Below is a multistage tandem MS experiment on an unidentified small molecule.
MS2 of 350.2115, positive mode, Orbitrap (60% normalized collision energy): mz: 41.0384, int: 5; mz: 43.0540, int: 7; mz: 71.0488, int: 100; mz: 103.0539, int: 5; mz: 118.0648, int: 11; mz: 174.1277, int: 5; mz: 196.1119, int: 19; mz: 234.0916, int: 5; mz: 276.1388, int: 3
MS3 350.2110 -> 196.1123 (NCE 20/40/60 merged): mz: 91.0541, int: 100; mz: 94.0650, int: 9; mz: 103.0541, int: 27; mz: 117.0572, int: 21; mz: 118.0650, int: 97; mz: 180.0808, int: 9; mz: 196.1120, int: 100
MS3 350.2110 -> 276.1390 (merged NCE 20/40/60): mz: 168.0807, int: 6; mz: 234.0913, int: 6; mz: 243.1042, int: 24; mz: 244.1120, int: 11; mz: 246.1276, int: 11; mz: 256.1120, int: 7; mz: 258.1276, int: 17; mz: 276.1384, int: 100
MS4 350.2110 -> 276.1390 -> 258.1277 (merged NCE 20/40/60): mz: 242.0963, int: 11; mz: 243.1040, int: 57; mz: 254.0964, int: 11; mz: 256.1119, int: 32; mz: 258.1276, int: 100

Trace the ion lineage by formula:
C23H28NO2+ -(C9H14O2)-> C14H14N+
C23H28NO2+ -(C4H10O)-> C19H18NO+ -(H2O)-> C19H16N+
adduct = [M+H]+
formula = C23H27NO2
smiles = CC1(c2ccccc2)CC(C)(C)N(C(=O)C2CCCO2)c2ccccc21
